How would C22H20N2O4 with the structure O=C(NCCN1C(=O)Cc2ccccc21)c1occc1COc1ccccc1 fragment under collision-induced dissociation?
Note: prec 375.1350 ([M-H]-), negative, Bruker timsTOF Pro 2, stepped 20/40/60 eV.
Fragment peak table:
strong (>30%): 93.0350 281.0939 375.1354
medium (5-30%): 132.0453
weak (<5%): 116.0503 122.0245 144.0451 158.0610
CCS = 191.9
